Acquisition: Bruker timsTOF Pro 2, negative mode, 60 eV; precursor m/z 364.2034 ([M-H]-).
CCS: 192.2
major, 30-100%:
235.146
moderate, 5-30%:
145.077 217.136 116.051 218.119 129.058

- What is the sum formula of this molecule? C22H27N3O2
- Putative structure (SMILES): O=C(CNC(=O)C12CC3CC(CC(C3)C1)C2)NCc1cc2ccccc2[nH]1
